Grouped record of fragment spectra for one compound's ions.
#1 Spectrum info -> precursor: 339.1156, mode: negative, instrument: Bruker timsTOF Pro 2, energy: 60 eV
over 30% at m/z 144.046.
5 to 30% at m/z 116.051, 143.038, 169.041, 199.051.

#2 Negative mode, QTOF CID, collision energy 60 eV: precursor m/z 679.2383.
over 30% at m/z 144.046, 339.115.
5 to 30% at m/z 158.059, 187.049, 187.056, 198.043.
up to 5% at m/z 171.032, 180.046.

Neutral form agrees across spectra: 340.1229 from 339.1156 as [M-H]-, 340.1228 from 679.2383 as [2M-H]-.
- Predicted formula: C19H17FN2O3
- MS2 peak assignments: from the [M-H]- precursor, 199.051 C11H7N2O2-, 169.041 C10H5N2O-, 144.046 C9H6NO-, 143.038 C9H5NO-, 116.051 C8H6N-
- Proposed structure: COc1cc(CCNC(=O)c2c[nH]c(=O)c3ccccc23)ccc1F
